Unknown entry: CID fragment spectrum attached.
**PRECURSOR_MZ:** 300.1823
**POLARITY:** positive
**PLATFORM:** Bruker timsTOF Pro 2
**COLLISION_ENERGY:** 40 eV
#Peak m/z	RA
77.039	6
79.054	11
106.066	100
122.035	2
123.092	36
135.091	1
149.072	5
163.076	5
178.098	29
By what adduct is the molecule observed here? [M+H]+. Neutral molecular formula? C16H21N5O. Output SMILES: Cc1cccc(CNC(=O)Nc2cnc(C(C)(C)C)nc2)n1.
